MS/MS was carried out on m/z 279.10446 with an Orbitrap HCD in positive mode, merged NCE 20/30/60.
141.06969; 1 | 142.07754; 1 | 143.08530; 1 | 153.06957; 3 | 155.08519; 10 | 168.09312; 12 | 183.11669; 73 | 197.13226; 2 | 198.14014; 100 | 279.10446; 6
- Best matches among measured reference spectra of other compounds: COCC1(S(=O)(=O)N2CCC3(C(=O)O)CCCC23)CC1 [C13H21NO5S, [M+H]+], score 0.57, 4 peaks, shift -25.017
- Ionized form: [M+H]+
- Neutral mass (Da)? 278.0977
- Possible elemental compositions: C10H19ClN4OS (+1.3 ppm), C15H18O3S (-1.7 ppm), C9H17F3O6 (-1.9 ppm), C13H12F2N4O (-2.6 ppm), C8H18N6OS2 (-4.2 ppm); 12 CHNOPSFCl formulas within 5 ppm
- MolecularFormula: C15H18O3S
- Can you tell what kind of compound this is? Lipids and lipid-like molecules > Prenol lipids > Sesquiterpenoids
- Can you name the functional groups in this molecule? sulfonic acid
- What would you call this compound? Gualenic acid
- Molecular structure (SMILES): OS(=O)(=O)c1cc(C)c2cc(C(C)C)ccc(C)c1-2
